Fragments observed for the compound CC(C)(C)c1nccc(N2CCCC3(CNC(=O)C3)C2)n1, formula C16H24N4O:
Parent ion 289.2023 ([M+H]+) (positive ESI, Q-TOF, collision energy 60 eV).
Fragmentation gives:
79.054 | 5,
94.065 | 6,
97.076 | 5,
107.048 | 6,
121.077 | 6,
122.072 | 7,
134.073 | 6,
136.087 | 11,
137.095 | 6,
148.087 | 7,
149.095 | 6,
150.103 | 8,
162.104 | 5,
164.118 | 10,
178.135 | 5,
200.118 | 4,
214.134 | 10,
216.150 | 8,
259.156 | 55,
273.171 | 100
